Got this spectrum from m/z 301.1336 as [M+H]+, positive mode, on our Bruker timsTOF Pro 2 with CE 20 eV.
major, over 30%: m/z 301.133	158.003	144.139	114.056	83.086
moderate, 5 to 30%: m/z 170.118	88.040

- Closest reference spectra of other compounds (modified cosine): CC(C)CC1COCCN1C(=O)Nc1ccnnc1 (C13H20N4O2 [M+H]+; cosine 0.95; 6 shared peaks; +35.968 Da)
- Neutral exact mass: 300.1256
- Possible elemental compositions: C12H20N4O3S (+2.4 ppm), C10H22F2N4S2 (+3.1 ppm), C19H21ClO (-5.9 ppm); 37 CHNOPSFCl formulas within 10 ppm
- Elemental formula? C12H20N4O3S
- Which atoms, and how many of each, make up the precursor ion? C12H21N4O3S+
- Does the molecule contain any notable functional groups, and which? methoxy, urea, morpholine
- Propose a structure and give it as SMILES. COc1nnc(NC(=O)N2CCOCC2CC(C)C)s1
